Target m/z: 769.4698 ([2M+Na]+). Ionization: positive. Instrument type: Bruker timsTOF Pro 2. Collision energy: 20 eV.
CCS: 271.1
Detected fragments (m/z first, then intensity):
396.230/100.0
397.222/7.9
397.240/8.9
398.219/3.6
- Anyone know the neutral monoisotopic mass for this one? 373.2399
- What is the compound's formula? C18H35N3O3S
- Precursor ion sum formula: C36H70N6NaO6S2+
- What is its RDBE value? 3
